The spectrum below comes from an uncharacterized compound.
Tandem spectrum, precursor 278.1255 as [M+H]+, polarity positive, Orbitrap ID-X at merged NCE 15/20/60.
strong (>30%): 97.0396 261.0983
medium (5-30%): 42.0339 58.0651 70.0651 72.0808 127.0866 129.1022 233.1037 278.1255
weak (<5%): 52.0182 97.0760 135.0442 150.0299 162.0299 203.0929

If [M+H]+ is correct, the neutral compound is 278.1255 - 1.0073 = 277.1182 Da.
The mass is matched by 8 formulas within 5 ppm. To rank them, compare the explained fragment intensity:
C12H15N5O3 +2.6 ppm, 100%
C7H18F3N5OS -0.7 ppm, 74%
C12H23NO2S2 +4.3 ppm, 68%
C10H17F2N5S +3.4 ppm, 63%
C9H19ClF3N3O +4.9 ppm, 58%
The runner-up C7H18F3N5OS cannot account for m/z 203.0929, which C12H15N5O3 explains as C10H11N4O+.
Chosen: C12H15N5O3. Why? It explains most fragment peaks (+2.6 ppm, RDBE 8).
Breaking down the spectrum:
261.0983 C12H13N4O3+, loss of ammonia (H3N)
233.1037 C11H13N4O2+, loss of formamide (or NH3 + CO) (CH3NO)
129.1022 C6H13N2O+, loss of C6H3N3O2
97.0396 C4H5N2O+, loss of C8H11N3O2
70.0651 C4H8N+, loss of C8H8N4O3
Possible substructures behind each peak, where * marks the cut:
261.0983 *C(=O)c1nccnc1C(=O)N1CC(=O)N(C)C(C)C1
233.1037 *c1nccnc1C(=O)N1CC(=O)N(C)C(C)C1
129.1022 *N1CC(=O)N(C)C(C)C1
70.0651 *CC(C)N(*)C
In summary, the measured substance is c1cnc(C(N)=O)c(C(=O)N2CC(=O)N(C)C(C)C2)n1, of composition C12H15N5O3.
